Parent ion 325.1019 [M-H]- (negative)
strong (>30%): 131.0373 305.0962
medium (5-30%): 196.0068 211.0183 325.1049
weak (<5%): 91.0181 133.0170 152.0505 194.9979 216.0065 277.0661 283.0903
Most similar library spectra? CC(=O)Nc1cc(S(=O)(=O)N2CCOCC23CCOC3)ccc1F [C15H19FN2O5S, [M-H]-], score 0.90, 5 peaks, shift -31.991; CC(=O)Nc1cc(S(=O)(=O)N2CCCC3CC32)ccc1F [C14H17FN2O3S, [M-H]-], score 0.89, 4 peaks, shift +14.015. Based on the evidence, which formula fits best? C15H19FN2O3S. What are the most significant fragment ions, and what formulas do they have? 305.0962 C15H17N2O3S-; 211.0183 C8H7N2O3S-; 196.0068 C8H6NO3S-; 194.9979 C8H5NO3S-; 131.0373 C8H5NO-. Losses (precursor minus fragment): FH (hydrogen fluoride) to 305.0962. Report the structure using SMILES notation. CC(=O)Nc1cc(S(=O)(=O)NC2CC2C2CCC2)ccc1F. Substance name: rac-N-(5-{[(1R,2S)-2-cyclobutylcyclopropyl]sulfamoyl}-2-fluorophenyl)acetamide. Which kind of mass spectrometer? Bruker timsTOF Pro 2. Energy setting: stepped 20/40/60 eV. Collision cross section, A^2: 180.6.
